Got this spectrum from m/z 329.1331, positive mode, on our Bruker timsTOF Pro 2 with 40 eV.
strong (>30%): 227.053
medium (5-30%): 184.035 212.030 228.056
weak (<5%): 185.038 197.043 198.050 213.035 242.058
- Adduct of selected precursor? [M+H]+
- What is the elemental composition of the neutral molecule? C18H20N2O2S
- Precursor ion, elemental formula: C18H21N2O2S+
- Inferred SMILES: CC(=O)NCCNC(=O)c1ccc(C)cc1Sc1ccccc1
- So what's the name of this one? N-(2-{[4-methyl-2-(phenylsulfanyl)phenyl]formamido}ethyl)acetamide
